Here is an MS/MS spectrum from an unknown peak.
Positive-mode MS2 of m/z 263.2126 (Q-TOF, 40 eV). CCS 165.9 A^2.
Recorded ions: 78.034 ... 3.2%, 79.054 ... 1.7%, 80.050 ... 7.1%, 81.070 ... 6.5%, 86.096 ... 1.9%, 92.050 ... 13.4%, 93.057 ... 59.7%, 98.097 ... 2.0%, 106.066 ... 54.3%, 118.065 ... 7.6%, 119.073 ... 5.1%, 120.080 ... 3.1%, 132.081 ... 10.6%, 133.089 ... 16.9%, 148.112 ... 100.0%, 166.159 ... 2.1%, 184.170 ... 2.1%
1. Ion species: [M+H]+
2. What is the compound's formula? C16H26N2O
3. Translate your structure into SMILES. c1cccc(C(CC(C)C)NCC2CCCC2O)n1
